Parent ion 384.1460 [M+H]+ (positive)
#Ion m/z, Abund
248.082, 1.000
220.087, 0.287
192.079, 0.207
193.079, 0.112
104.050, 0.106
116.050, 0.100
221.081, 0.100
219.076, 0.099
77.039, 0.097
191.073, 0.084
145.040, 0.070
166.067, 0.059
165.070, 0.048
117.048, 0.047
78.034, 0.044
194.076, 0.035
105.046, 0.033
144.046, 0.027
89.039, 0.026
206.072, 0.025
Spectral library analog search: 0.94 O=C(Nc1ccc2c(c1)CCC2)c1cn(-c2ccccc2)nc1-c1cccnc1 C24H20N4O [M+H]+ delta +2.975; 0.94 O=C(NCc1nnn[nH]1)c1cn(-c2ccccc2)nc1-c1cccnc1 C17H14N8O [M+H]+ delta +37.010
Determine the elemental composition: C22H17N5O2
Substructure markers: 77.039 = phenyl
Rings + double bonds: 17
Candidate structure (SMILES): NC(=O)c1ccc(NC(=O)c2cn(-c3ccccc3)nc2-c2cccnc2)cc1
Which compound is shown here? N-(4-carbamoylphenyl)-1-phenyl-3-(pyridin-3-yl)-1H-pyrazole-4-carboxamide
Which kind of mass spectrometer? Bruker timsTOF Pro 2
Energy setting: 60 eV
CCS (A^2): 193.3
